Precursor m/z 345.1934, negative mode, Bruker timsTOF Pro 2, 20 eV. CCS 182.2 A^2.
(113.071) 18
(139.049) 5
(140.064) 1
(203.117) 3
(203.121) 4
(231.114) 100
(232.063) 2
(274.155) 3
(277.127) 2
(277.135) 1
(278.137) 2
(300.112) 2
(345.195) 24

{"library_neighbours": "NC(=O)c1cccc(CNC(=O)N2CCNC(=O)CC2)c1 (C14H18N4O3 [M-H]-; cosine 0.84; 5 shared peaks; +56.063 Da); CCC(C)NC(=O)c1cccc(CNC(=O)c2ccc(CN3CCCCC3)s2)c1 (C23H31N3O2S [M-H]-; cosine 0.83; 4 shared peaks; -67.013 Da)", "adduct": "[M-H]-", "formula": "C18H26N4O3", "precursor_ion": "C18H25N4O3-", "fragments": "231.114 C13H15N2O2-; 139.049 C6H7N2O2-; 113.071 C5H9N2O-", "smiles": "c1c(CNC(=O)N2CCNC(=O)CC2)cccc1C(=O)NC(C)CC"}
